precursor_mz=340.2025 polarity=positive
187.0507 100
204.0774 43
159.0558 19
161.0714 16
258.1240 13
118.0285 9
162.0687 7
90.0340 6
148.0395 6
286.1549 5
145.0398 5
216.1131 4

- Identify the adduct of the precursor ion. [M+H]+
- Which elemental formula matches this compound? C20H25N3O2
- Label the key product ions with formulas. 286.1549 C16H20N3O2+; 258.1240 C14H16N3O2+; 204.0774 C10H10N3O2+; 187.0507 C10H7N2O2+; 161.0714 C9H9N2O+; 159.0558 C9H7N2O+; 145.0398 C8H5N2O+; 90.0340 C6H4N+
- Connectivity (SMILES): Cc1nnc(-c2cccc(C(=O)N(CC3CC3)C3CCCCC3)c2)o1
- MS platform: Bruker timsTOF Pro 2
- Collision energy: 40 eV
- CCS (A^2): 187.7
